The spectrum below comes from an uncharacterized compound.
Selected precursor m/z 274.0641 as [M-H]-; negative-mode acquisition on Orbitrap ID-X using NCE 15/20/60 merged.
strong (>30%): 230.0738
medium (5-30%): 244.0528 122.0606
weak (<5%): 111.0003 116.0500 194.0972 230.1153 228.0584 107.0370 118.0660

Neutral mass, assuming [M-H]-: 274.0641 + 1.0073 = 275.0714 Da.
Elemental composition C15H14ClNO2 (+0.3 ppm, RDBE 9), picked from 16 formulas within 5 ppm.
Assign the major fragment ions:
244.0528 C14H11ClNO-, loss of formaldehyde (CH2O)
230.0738 C14H13ClN-, loss of carbon dioxide (CO2)
122.0606 C7H8NO-, loss of C8H5ClO
111.0003 C6H4Cl-, loss of C9H9NO2
Cleavage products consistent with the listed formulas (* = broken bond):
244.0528 *C(=O)C(Nc1ccccc1*)c1ccc(Cl)cc1
230.0738 *C(Nc1ccccc1C)c1ccc(Cl)cc1
111.0003 *c1ccc(Cl)cc1
Matched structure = (4-Chloro-phenyl)-o-tolylamino-acetic acid, C15H14ClNO2, Cc1ccccc1NC(C(=O)O)c1ccc(Cl)cc1
